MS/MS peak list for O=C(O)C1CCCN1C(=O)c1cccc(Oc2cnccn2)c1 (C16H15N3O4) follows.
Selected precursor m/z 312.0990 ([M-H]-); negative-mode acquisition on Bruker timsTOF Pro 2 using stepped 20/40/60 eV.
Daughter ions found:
> 30 %: [95.025 [C4H3N2O-] 198.043 [C11H6N2O2-] 268.109 [C15H14N3O2-] 312.099 [C16H14N3O4-]]
5–30 %: [188.072 [C11H10NO2-] 228.090 241.098 [C14H13N2O2-]]
≤ 5 %: [170.048 [C10H6N2O-] 171.057 [C10H7N2O-] 200.072 [C12H10NO2-] 227.082 [C13H11N2O2-] 240.114 [C14H14N3O-]]
Ion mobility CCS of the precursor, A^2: 181.1
